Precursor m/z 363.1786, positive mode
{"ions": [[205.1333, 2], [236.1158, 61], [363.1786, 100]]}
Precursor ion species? [M+Na]+. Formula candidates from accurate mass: C16H28ClF3N2 (+0.2 ppm), C14H25ClN8 (+0.9 ppm), C19H24N4O2 (-1.6 ppm), C10H26FN8O2P (-1.9 ppm), C16H30F2O3S (+3.0 ppm); 20 CHNOPSFCl formulas within 5 ppm. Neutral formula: C19H24N4O2. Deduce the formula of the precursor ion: C19H24N4NaO2+. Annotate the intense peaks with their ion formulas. 236.1158 C13H15N3Na+. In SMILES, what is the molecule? O=C(NCC1CCCO1)N1CCC(c2ccc3cccnc3n2)CC1. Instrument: Orbitrap ID-X. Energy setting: stepped or merged NCE 20/45/60.
